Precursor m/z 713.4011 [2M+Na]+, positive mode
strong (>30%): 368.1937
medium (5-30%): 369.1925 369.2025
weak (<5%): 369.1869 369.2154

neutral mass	345.2052
formula	C19H27N3O3
instrument	Bruker timsTOF Pro 2
collision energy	60 eV
ccs	263.4
